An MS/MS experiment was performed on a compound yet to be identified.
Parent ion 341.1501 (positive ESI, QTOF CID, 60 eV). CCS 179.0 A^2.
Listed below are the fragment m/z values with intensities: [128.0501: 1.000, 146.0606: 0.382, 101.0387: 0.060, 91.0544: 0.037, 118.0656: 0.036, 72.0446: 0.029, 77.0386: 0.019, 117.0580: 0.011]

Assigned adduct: [M+H]+. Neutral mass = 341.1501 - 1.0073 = 340.1428 Da.
Considering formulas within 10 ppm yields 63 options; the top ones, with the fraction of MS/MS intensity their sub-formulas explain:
C12H20N8O2S -0.5 ppm, 100%
C19H20N2O4 +1.5 ppm, 100%
C16H21FN2O5 -1.8 ppm, 100%
C14H21ClN6O2 +4.0 ppm, 100%
C13H21N6O3P +4.6 ppm, 100%
Fragment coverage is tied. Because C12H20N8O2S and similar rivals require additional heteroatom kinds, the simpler C19H20N2O4 is chosen (+1.5 ppm; RDBE 11).
Diagnostic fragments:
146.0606 C9H8NO+, loss of C10H13NO3
128.0501 C9H6N+, loss of C10H15NO4
118.0656 C8H8N+, loss of C11H13NO4
101.0387 C8H5+, loss of C11H16N2O4
91.0544 C7H7+, loss of C12H14N2O4; benzyl/tropylium
These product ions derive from COc1ccc(OCCNC(=O)C2CC(=O)Nc3ccccc32)cc1, molecular formula C19H20N2O4.
